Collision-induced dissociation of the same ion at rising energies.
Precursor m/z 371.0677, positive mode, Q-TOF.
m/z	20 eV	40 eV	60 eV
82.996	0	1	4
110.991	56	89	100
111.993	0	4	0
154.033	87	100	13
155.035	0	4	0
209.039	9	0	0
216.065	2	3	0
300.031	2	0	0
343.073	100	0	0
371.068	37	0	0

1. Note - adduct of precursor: [M+H]+
2. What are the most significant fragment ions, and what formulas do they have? 343.073 C15H14F3N2O2S+
3. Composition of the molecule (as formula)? C16H13F3N2O3S
4. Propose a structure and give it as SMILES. C(F)(F)(F)Oc1ccc(C2C(=O)NCCN2C(=O)c2cccs2)cc1
